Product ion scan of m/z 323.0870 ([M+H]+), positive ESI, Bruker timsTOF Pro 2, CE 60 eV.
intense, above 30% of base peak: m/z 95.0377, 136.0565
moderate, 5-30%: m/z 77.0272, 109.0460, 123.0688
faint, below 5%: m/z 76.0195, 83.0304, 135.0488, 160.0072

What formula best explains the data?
C15H15FN2O3S
Which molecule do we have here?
1-[(6-ethoxypyridin-3-yl)sulfonyl]-6-fluoro-2,3-dihydro-1H-indole
Annotation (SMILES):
CCOc1ccc(S(=O)(=O)N2CCc3ccc(F)cc32)cn1
